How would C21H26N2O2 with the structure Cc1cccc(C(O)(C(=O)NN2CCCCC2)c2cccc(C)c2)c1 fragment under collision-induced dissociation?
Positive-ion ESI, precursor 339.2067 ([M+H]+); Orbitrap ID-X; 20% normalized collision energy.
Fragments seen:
strong (>30%): 84.0808 99.0918 321.1966
medium (5-30%): 236.1074 237.1152
weak (<5%): 82.0652 146.0603 195.1173 238.1231
